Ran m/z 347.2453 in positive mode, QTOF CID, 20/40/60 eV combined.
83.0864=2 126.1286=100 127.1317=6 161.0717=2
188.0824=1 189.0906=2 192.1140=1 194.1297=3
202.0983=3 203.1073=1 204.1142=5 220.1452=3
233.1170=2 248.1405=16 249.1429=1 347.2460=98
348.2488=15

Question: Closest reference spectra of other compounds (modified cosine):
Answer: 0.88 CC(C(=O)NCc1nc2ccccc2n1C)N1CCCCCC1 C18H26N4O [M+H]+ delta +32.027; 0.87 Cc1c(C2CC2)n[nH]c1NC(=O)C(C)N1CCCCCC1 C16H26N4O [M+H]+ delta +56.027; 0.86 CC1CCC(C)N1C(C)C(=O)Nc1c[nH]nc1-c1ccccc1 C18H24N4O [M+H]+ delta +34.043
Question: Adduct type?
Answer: [M+H]+
Question: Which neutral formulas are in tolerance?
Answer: C12H30N10S (+1.3 ppm), C19H30N4O2 (+3.3 ppm), C16H31F5N2 (-7.8 ppm), C24H30N2 (-8.3 ppm); 15 CHNOPSFCl formulas within 10 ppm
Question: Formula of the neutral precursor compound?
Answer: C19H30N4O2
Question: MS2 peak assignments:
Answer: 248.1405 C13H18N3O2+, 204.1142 C11H14N3O+, 202.0983 C11H12N3O+, 194.1297 C10H16N3O+, 126.1286 C8H16N+
Question: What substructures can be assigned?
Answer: amide; tertiary amine; pyridine; morpholine; pyrrolidine
Question: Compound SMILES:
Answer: Cc1nc(N2CCOCC2)ccc1NC(=O)C(C)N1C(C)CCC1C
